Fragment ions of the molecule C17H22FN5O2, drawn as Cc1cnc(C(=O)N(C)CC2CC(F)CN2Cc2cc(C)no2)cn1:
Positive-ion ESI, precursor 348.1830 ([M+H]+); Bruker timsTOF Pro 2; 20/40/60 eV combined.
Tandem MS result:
m/z             Relative [%]
68.050          4
93.046          12
94.066          6
96.045          49
114.072         16
128.087         4
134.071         3
177.102         4
197.109         100
348.184         59
